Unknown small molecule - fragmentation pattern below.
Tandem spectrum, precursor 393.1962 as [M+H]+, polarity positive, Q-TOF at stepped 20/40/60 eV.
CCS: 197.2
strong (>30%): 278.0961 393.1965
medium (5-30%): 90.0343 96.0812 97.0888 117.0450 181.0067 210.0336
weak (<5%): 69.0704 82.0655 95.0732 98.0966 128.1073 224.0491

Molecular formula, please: C19H28N4O3S. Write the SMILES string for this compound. Cc1ncc(S(=O)(=O)N2CCC(CN3CC(C)OC(C)C3)CC2)cc1C#N.
